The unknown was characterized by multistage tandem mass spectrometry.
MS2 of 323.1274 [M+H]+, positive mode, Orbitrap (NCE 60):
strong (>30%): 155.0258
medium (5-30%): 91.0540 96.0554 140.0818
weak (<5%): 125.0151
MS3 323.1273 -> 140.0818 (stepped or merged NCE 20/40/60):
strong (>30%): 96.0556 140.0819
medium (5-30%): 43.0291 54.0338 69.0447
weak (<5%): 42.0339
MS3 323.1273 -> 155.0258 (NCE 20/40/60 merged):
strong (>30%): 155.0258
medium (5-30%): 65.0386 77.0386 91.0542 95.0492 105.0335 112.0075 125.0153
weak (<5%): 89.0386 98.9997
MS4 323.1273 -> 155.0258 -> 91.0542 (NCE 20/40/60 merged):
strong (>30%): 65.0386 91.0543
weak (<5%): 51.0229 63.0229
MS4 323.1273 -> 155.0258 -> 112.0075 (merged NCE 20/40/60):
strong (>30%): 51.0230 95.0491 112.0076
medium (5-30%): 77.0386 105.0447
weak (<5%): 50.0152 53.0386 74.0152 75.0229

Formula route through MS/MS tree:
C15H20ClN4O2+ -(C9H10ClNO)-> C6H10N3O+
C15H20ClN4O2+ -(C7H12N4O)-> C8H8ClO+ -(CHClO)-> C7H7+
C15H20ClN4O2+ -(C7H12N4O)-> C8H8ClO+ -(C2H3O)-> C6H5Cl+
Formula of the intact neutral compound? C15H19ClN4O2. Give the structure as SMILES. COc1ccc(CNCc2nnc3n2CCOCC3)c(Cl)c1.
